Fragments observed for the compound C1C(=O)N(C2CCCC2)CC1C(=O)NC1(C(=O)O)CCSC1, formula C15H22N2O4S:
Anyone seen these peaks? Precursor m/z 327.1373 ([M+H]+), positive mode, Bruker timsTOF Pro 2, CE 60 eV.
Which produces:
'84.045' '71'
'85.012' '63'
'87.027' '13'
'98.097' '14'
'101.029' '2'
'102.038' '100'
'103.023' '2'
'112.040' '7'
'113.006' '3'
'130.051' '7'
'131.017' '13'
'138.039' '3'
'156.050' '4'
'184.042' '2'
Ion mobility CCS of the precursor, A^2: 179.0
